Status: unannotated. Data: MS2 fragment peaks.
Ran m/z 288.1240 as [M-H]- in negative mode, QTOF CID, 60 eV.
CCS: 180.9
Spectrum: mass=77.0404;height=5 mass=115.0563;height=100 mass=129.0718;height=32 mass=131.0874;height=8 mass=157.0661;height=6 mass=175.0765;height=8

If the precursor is [M-H]-, then M = 288.1240 + 1.0073 = 289.1313 Da.
Of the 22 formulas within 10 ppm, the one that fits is C16H19NO4 (-0.5 ppm, RDBE 8).
Fragment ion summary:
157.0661 C11H9O-, loss of C5H9NO3
131.0874 C10H11-, loss of C6H7NO4
129.0718 C10H9-, loss of C6H9NO4
115.0563 C9H7-, loss of C7H11NO4
77.0404 C6H5-, loss of C10H13NO4
Output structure Cc1ccccc1C1CC1C(=O)N1CCOCC1C(=O)O, formula C16H19NO4.
